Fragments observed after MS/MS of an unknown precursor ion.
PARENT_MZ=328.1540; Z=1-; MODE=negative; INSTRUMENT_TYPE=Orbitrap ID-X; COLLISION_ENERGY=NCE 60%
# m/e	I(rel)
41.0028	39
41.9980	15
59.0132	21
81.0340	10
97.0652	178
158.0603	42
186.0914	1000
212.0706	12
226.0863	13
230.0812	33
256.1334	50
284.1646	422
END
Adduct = [M-H]-
Formula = C19H23NO4
Groups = carboxylic acid; amide; benzene ring; furan
Smiles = C(C)(C)(CC(=O)O)CC(=O)Nc1ccc2oc3c(c2c1)CCCC3
